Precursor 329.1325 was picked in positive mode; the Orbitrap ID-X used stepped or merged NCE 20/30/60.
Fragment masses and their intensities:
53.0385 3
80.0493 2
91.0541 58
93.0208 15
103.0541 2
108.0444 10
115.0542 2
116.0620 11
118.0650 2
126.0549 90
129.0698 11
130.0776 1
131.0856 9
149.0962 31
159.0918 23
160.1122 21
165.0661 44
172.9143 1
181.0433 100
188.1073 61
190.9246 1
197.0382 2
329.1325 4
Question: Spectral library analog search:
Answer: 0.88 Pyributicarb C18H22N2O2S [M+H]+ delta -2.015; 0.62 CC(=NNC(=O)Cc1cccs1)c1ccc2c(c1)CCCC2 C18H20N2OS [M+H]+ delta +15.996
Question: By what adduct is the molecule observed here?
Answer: [M+H]+
Question: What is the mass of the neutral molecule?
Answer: 328.1245
Question: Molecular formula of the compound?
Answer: C18H20N2O2S
Question: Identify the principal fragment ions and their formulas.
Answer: 181.0433 C8H9N2OS+, 149.0962 C10H13O+, 91.0541 C7H7+
Question: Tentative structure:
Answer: c1cc(OC(=S)N(C)c2cccc(OC)n2)cc2c1CCCC2
Question: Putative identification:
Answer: Liranaftate
